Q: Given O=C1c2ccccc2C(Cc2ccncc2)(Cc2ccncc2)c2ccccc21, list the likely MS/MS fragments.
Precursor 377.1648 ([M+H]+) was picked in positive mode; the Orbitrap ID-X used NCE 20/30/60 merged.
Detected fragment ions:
79.041:15[C5H5N+] 93.057:100[C6H7N+] 207.081:3[C15H11O+] 284.108:4[C20H14NO+] 285.115:17[C20H15NO+] 377.165:5[C26H21N2O+]
